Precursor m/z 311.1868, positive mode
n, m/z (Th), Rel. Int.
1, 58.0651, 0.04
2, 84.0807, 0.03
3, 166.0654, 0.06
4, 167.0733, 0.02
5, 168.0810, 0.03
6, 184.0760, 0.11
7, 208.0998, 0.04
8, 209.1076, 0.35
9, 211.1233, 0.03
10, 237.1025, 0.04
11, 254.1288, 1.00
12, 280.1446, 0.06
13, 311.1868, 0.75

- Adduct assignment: [M+H]+
- How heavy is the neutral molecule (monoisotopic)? 310.1794
- Formulas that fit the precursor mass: C18H22N4O (+0.5 ppm), C14H27FO6 (+1.2 ppm), C15H31FOS2 (-1.7 ppm), C8H20F2N10O (+1.8 ppm), C18H30S2 (+2.0 ppm); 11 CHNOPSFCl formulas within 5 ppm
- Formula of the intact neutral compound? C18H22N4O
- Annotated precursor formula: C18H23N4O+
- Which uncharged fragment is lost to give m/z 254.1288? C3H7N
- Please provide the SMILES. c1nc(N2CCN(C)CC2)cc(-c2ccccc2C)c1C(N)=O
- Instrument: Orbitrap ID-X
- CE: merged NCE 20/30/45/60
